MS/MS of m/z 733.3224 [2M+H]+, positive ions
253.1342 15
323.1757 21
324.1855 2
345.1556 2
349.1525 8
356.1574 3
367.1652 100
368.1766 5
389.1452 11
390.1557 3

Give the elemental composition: C21H22N2O4. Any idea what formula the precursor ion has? C42H45N4O8+. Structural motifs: carboxylic acid; amide; benzene ring. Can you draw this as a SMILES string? C(=O)(Cc1ccc(NC(=O)C(C)(C)C(=O)O)cc1)N1CCc2ccccc21. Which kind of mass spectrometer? Bruker timsTOF Pro 2. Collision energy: 40 eV. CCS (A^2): 268.3.
